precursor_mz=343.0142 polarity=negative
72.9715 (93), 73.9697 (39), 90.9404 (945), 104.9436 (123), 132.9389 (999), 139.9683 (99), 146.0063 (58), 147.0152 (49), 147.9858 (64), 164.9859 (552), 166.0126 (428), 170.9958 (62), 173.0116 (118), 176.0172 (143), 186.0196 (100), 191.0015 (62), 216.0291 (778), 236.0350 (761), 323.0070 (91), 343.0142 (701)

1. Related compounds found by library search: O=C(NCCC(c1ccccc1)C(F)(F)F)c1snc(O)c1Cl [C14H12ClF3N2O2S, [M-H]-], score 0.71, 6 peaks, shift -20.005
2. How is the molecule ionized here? [M-H]-
3. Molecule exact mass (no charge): 344.0209
4. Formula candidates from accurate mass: C11H12ClF3N2O3S (+1.6 ppm), C10H10ClN6O4P (+7.3 ppm), C12H11ClFN4O3P (-7.7 ppm), C7H14Cl2F3N4O2P (+9.1 ppm); 140 CHNOPSFCl formulas within 10 ppm
5. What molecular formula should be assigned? C11H12ClF3N2O3S
6. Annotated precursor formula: C11H11ClF3N2O3S-
7. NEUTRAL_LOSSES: FH (hydrogen fluoride) to 323.0070
8. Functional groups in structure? amide; trifluoromethyl; aryl chloride
9. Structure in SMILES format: O=C(NC(CC1CCCO1)C(F)(F)F)c1snc(O)c1Cl
10. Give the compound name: 4-chloro-3-hydroxy-N-[1,1,1-trifluoro-3-(oxolan-2-yl)propan-2-yl]-1,2-thiazole-5-carboxamide
11. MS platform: Bruker timsTOF Pro 2
12. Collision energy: 40 eV
13. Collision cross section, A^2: 182.7
